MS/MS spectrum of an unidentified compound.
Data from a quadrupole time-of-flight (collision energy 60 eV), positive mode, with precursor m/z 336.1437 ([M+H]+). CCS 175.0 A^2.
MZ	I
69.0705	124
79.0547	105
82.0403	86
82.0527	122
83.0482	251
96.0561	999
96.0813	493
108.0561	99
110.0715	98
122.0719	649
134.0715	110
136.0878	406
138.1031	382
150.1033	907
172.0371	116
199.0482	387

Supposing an [M+H]+ ion, M works out to 336.1437 - 1.0073 = 335.1364 Da.
Accurate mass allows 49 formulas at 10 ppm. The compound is C16H16F3N5 (+1.9 ppm, 10 rings plus double bonds).
My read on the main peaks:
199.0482 C9H6F3N2+, loss of C7H11N3
172.0371 C8H5F3N+, loss of C8H12N4
150.1033 C8H12N3+, loss of C8H5F3N2
138.1031 C7H12N3+, loss of C9H5F3N2
136.0878 C7H10N3+, loss of C9H7F3N2
122.0719 C6H8N3+, loss of C10H9F3N2
96.0561 C4H6N3+, loss of C12H11F3N2
83.0482 C3H5N3+, loss of C13H12F3N2
69.0705 C5H9+, loss of C11H8F3N5
The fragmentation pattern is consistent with N#Cc1cc(C(F)(F)F)ccc1NCc1nnc2n1CCCCC2, formula C16H16F3N5.
